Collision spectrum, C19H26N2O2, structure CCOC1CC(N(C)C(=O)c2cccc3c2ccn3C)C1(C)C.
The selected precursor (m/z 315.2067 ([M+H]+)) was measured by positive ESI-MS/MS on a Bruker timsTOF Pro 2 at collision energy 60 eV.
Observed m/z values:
strong (>30%): 103.0554 130.0660
medium (5-30%): 77.0397 79.0558 81.0709 128.0504 158.0609
weak (<5%): 102.0475 117.0581
CCS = 175.9
